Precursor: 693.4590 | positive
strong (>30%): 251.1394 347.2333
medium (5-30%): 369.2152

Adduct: [2M+H]+
Formula: C20H30N2O3
Smiles: CC(OC1CCCCCC1)C(=O)NCc1cccc(C(=O)N(C)C)c1
Instrument: Bruker timsTOF Pro 2
Collision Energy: 20 eV
Ccs: 271.1
